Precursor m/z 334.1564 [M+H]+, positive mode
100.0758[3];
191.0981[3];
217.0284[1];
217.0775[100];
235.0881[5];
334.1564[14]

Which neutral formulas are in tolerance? C9H22ClF2N7O2 (-0.1 ppm), C17H20FN3O3 (+0.8 ppm), C10H20FN9OS (-1.3 ppm), C13H24F4NO2P (+3.1 ppm); 24 CHNOPSFCl formulas within 5 ppm. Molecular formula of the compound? C17H20FN3O3. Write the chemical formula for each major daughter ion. 217.0775 C12H10FN2O+; 191.0981 C11H12FN2+; 100.0758 C5H10NO+. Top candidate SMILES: CCc1c(C(=O)NCC(C)CC(=O)O)cnn1-c1ccc(F)cc1. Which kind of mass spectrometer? Orbitrap ID-X. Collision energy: 20% (normalized).
